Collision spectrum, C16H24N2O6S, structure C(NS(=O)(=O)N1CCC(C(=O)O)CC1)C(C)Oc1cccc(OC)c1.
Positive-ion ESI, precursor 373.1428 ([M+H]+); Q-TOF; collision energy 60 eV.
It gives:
MZ = [82.0661, 84.0817, 125.0604, 164.0383, 110.0369, 93.0345, 112.0766, 95.0497, 80.0504, 77.0394, 109.9914, 94.0656, 68.0506, 94.0419, 124.0517, 65.0399, 136.0769, 124.0398, 107.0498]
int = [999, 993, 712, 460, 295, 209, 149, 138, 103, 92, 88, 76, 75, 65, 56, 48, 47, 44, 42]
ann = ["C5H8N+", "C5H10N+", "C7H9O2+", "C5H10NO3S+", "C6H6O2+", "C6H5O+", "C6H10NO+", "C6H7O+", "C5H6N+", "C6H5+", "", "C6H8N+", "C4H6N+", "C6H6O+", "C7H8O2+", "C5H5+", "C8H10NO+", "", "C7H7O+"]
CCS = 178.8
